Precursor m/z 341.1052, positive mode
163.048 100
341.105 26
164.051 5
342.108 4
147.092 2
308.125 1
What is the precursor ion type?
[M+H]+
Exact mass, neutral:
340.0970
Which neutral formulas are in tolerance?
C15H18FN2O4P (-2.6 ppm), C15H15F3N4S (+2.9 ppm), C7H20ClF2N6O3P (-3.5 ppm), C12H22ClN2O5P (+7.2 ppm), C12H16N6O4S (+7.5 ppm); 90 CHNOPSFCl formulas within 10 ppm
MolecularFormula:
C15H15F3N4S
Detected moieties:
thioether, benzene ring, imidazole, trifluoromethyl
Give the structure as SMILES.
CCn1c(SCc2nccn2CC(F)(F)F)nc2ccccc21
Instrument:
Bruker timsTOF Pro 2
CE:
20/40/60 eV combined
Collision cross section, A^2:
171.5
